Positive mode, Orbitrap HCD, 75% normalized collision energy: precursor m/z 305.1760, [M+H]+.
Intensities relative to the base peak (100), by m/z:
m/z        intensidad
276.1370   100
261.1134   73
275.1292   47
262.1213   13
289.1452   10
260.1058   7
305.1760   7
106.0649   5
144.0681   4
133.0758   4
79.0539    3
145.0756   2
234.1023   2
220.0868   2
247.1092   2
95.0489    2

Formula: C19H20N4
Smiles: CCCc1nc2c(C)cc(-c3nc4ccccc4n3C)cc2[nH]1
